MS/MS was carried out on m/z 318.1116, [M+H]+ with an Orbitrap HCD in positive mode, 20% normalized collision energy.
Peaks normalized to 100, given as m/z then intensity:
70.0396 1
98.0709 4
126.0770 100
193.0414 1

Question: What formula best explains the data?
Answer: C15H16ClN5O
Question: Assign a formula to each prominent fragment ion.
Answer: 126.0770 C4H8N5+
Question: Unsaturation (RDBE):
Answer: 10
Question: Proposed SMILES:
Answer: CCn1nnc(NCc2ccc(-c3cccc(Cl)c3C)o2)n1
